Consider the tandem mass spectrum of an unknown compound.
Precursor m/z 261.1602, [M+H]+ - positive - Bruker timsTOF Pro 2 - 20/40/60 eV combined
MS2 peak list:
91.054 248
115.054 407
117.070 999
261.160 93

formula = C15H20N2O2
smiles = C(=Cc1ccccc1)CN1CCCC(O)(C(N)=O)C1
name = 3-hydroxy-1-(3-phenylprop-2-en-1-yl)piperidine-3-carboxamide
